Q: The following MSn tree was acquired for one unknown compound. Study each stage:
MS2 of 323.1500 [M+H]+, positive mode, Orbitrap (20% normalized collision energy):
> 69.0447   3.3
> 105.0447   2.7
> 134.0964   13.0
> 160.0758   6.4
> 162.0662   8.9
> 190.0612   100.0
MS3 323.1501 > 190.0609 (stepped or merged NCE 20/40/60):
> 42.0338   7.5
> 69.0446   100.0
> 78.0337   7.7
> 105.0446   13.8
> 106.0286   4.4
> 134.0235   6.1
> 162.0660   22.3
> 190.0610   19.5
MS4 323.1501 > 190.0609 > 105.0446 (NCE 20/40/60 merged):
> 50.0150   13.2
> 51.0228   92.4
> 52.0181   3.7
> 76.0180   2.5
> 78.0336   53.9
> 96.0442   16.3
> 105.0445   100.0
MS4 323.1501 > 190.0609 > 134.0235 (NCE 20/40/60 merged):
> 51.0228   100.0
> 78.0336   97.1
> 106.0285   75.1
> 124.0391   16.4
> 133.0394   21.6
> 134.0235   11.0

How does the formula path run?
C18H19N4O2+ -(C9H11N)-> C9H8N3O2+ -(C3H3NO2)-> C6H5N2+
C18H19N4O2+ -(C9H11N)-> C9H8N3O2+ -(C2H4N2)-> C7H4NO2+
Formula: C18H18N4O2
Smiles: Cc1nc(Cn2cccc2C(=O)N2c3ccccc3CC2C)no1
Name: 2-METHYL-1-{1-[(5-METHYL-1,2,4-OXADIAZOL-3-YL)METHYL]-1H-PYRROLE-2-CARBONYL}-2,3-DIHYDRO-1H-INDOLE
